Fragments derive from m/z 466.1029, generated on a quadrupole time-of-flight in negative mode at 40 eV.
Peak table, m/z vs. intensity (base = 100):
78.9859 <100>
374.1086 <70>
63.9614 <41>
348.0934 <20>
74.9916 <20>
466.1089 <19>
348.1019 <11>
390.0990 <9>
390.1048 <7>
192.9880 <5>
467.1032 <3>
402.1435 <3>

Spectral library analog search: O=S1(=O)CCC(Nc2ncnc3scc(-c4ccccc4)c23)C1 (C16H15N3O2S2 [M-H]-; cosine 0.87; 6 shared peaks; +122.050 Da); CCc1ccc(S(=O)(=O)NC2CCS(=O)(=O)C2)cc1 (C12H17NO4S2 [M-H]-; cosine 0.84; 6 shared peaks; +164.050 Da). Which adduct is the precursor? [M-H]-. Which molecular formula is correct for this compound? C21H26ClN3O3S2. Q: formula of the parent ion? C21H25ClN3O3S2-. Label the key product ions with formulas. 374.1086 C19H21ClN3OS-, 348.0934 C17H19ClN3OS-, 78.9859 CH3O2S-, 74.9916 C2H3OS-, 63.9614 O2S-. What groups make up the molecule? amide, sulfone, tertiary amine, benzene ring, piperazine, thiophene, aryl chloride. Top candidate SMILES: O=C(CN1CCN(Cc2ccc(-c3ccccc3Cl)s2)CC1)NC1CCS(=O)(=O)C1.
